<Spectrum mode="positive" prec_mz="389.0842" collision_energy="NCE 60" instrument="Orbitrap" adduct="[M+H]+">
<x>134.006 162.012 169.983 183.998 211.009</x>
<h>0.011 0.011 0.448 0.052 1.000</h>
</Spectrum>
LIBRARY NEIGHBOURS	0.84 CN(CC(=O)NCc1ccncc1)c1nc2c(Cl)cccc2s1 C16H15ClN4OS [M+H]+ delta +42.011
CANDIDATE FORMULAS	C11H17ClN10S2 (+0.4 ppm), C21H18F2OS2 (+0.5 ppm), C16H22ClN2O3PS (-2.1 ppm), C18H17ClN4O2S (+2.2 ppm), C23H14ClFN2O (-2.4 ppm); 98 CHNOPSFCl formulas within 5 ppm
FORMULA	C18H17ClN4O2S
FRAGMENTS	211.009 C9H8ClN2S+, 169.983 C7H5ClNS+
SMILES	CC(=O)Nc1ccc(NC(=O)CN(C)c2nc3c(Cl)cccc3s2)cc1
